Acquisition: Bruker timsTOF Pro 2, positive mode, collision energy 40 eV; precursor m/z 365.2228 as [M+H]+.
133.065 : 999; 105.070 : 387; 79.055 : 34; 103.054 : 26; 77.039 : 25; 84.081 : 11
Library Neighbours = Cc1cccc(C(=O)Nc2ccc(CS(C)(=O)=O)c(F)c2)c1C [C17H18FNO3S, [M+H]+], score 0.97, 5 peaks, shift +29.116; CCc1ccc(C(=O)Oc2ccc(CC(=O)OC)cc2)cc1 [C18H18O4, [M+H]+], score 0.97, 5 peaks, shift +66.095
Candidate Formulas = C23H28N2O2 (+1.2 ppm), C18H31F3N2S (-1.3 ppm), C15H29F5N2O2 (+1.7 ppm), C13H29FN8OS (-3.8 ppm), C20H32N2O2S (-8.0 ppm); 35 CHNOPSFCl formulas within 10 ppm
Formula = C23H28N2O2
Groups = amide, benzene ring, pyrrolidine
Smiles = Cc1cccc(C(=O)NC2(C)CCN(C(=O)c3cccc(C)c3C)C2)c1C
